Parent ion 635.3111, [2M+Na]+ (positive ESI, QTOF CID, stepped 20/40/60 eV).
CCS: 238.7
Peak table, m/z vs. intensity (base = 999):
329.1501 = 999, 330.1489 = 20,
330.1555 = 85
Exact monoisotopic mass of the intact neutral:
306.1613
Neutral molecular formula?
C13H26N2O4S
